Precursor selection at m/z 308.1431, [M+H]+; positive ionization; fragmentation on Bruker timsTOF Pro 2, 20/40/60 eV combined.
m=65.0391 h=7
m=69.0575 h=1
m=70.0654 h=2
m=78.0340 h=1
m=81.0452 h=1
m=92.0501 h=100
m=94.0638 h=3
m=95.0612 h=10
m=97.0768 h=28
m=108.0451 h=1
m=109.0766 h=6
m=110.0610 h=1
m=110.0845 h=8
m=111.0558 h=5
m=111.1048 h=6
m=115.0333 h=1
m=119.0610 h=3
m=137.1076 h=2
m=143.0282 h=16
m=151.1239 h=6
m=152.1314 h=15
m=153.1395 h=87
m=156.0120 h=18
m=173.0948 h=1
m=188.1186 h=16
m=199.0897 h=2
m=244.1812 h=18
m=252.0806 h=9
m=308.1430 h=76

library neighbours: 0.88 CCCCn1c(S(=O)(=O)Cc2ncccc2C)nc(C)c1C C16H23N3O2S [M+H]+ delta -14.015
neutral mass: 307.1354
formula: C15H21N3O2S
precursor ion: C15H22N3O2S+
neutral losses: C4H8 (butene) to 252.0806
smiles: Cc1nc(S(=O)(=O)Cc2ccccn2)n(CC(C)C)c1C
name: 2-({[4,5-dimethyl-1-(2-methylpropyl)-1H-imidazol-2-yl]sulfonyl}methyl)pyridine
